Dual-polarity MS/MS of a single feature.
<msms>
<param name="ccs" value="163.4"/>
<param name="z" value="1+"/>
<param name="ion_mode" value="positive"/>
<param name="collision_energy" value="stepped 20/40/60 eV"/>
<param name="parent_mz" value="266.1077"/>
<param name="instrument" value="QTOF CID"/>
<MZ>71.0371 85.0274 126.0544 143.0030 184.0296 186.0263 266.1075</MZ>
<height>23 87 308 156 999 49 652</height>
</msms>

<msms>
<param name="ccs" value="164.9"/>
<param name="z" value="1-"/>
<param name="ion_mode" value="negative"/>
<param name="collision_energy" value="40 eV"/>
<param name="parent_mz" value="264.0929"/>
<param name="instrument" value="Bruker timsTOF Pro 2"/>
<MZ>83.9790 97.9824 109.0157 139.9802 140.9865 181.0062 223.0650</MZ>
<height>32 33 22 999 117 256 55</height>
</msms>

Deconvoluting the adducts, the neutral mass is 265.1004 from 266.1077 as [M+H]+, 265.1002 from 264.0929 as [M-H]-.
{"formula": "C11H15N5OS", "fragments": "from the [M+H]+ precursor, 184.0296 C5H6N5OS+", "smiles": "Cc1nn2c(SCC3CCCC3)nnc2nc1O"}
